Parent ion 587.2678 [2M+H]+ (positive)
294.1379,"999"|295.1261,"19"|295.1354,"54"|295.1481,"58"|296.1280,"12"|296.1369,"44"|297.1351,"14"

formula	C13H19N5OS
fragments	294.1379 C13H20N5OS+
instrument	Bruker timsTOF Pro 2
collision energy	20 eV
